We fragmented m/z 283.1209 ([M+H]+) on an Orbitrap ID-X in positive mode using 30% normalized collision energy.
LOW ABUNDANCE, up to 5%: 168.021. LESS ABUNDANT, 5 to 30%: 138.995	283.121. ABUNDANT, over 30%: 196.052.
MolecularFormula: C14H19ClN2O2
Formula, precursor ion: C14H20ClN2O2+
Which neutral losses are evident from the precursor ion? C4H9NO (morpholine) to 196.052
Any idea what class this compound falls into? Benzenoids > Benzene and substituted derivatives > Benzoic acids and derivatives
Candidate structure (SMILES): O=C(NCCCN1CCOCC1)c1ccc(Cl)cc1
Compound: Eprobemide
